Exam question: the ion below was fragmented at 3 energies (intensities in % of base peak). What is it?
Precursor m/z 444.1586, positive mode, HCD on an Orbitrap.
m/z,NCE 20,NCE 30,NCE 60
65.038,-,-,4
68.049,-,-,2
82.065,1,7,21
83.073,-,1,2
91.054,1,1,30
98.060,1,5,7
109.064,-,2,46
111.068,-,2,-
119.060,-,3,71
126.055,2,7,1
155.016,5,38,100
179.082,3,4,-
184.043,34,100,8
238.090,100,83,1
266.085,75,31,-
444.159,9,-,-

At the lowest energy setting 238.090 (C12H16NO2S+) is the base peak; at the highest, 155.016 (C7H7O2S+) is.
What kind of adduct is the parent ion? [M+H]+
Major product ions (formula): 238.090 C12H16NO2S+, 184.043 C8H10NO2S+, 155.016 C7H7O2S+, 119.060 C7H7N2+, 109.064 C7H9O+, 91.054 C7H7+, 82.065 C5H8N+
Suggest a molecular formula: C22H25N3O5S
Resolved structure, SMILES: COc1cccc(-c2noc(C3CCN(S(=O)(=O)c4ccc(C)cc4)CC3)n2)c1OC
